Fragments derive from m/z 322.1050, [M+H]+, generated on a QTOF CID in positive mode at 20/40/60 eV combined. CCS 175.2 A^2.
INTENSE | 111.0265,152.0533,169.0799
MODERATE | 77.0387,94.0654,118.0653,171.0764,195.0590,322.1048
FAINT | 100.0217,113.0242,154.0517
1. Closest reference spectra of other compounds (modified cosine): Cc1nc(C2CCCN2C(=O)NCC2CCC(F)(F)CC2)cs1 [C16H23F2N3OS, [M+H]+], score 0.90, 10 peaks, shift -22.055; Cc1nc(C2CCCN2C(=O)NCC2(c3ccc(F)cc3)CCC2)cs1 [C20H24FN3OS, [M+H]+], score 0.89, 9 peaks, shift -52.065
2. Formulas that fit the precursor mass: C8H21Cl2N5O4 (+2.1 ppm), C9H18F3N3O4S (+2.2 ppm), C15H19N3OS2 (+2.4 ppm), C19H15NO4 (-7.4 ppm), C12H15N7O2S (-9.6 ppm); 63 CHNOPSFCl formulas within 10 ppm
3. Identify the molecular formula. C15H19N3OS2
4. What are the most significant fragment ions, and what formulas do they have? 195.0590 C9H11N2OS+, 169.0799 C8H13N2S+, 152.0533 C8H10NS+, 111.0265 C6H7S+, 100.0217 C4H6NS+
5. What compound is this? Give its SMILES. Cc1nc(C2CCCN2C(=O)NCc2cscc2C)cs1
6. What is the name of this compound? 2-(2-methyl-1,3-thiazol-4-yl)-N-[(4-methylthiophen-3-yl)methyl]pyrrolidine-1-carboxamide
